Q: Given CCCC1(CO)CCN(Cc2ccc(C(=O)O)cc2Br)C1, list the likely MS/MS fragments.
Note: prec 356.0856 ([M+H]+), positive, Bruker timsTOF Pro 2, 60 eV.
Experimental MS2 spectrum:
dominant (>30%)	184.9606 [C7H6BrO+] / 212.9554 [C8H6BrO2+]
intermediate (5-30%)	78.0468 [C6H6+] / 106.0423 [C7H6O+]
minor (<5%)	77.0391 [C6H5+] / 90.0467 [C7H6+] / 105.0351 [C7H5O+] / 134.0368 [C8H6O2+]
Collision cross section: 175.3
